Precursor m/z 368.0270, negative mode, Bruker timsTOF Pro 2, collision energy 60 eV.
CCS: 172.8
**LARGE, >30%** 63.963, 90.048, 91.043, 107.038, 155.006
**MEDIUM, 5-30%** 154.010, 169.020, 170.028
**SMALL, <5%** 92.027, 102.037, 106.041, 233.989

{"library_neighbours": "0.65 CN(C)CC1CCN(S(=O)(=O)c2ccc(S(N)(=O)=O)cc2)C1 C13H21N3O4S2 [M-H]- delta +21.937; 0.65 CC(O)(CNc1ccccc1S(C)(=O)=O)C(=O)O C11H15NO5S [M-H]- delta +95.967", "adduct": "[M-H]-", "formula": "C15H15NO6S2", "fragments": "155.006 C6H5NO2S-; 90.048 C7H6-; 63.963 O2S-", "groups": "carboxylic acid; sulfone; sulfonamide; benzene ring", "smiles": "CS(=O)(=O)c1ccc(S(=O)(=O)NCc2ccc(C(=O)O)cc2)cc1"}
